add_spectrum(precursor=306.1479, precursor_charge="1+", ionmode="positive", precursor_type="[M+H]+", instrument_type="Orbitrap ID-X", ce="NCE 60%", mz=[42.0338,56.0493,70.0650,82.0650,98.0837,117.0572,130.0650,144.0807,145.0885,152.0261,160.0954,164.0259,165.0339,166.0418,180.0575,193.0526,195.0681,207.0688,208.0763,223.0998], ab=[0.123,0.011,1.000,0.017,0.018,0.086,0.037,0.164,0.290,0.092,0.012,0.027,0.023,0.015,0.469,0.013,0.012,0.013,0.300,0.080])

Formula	C15H20ClN5
Groups	tertiary amine; aniline nitrogen; benzene ring; piperazine; aryl chloride
Smiles	Cc1ccc(Cl)cc1N1CCN(Cc2nncn2C)CC1
